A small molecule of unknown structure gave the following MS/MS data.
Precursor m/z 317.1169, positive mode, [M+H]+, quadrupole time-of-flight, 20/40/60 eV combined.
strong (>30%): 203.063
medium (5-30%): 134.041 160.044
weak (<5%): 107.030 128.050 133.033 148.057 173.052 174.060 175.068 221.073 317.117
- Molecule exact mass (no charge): 316.1084
- Precursor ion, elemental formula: C14H14FN6O2+
- State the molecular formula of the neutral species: C14H13FN6O2
- Which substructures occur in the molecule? amide; methoxy; benzene ring; pyrazole; aryl fluoride
- Translate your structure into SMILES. COc1nc(NC(=O)c2cc(C)n(-c3ccc(F)cc3)n2)n[nH]1
- Which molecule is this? 1-(4-fluorophenyl)-N-(5-methoxy-1H-1,2,4-triazol-3-yl)-5-methyl-1H-pyrazole-3-carboxamide
